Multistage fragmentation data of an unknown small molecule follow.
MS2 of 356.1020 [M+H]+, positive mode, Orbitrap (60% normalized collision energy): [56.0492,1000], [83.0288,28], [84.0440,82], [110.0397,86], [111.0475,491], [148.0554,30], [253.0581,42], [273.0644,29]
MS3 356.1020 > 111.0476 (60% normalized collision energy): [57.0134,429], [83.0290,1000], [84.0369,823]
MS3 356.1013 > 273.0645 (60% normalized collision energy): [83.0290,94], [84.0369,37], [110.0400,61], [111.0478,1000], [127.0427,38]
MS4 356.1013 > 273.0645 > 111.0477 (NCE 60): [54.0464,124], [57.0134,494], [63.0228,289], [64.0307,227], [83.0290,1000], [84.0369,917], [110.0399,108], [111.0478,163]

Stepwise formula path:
C16H14F4N3O2+ -(C10H8F3N2O2)-> C6H6FN+
C16H14F4N3O2+ -(C4H5NO)-> C12H9F4N2O+ -(C6H3F3NO)-> C6H6FN+
Give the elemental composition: C16H13F4N3O2
Propose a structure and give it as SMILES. NC1(C(=O)Nc2ccc(Oc3ccc(C(F)(F)F)cn3)c(F)c2)CC1
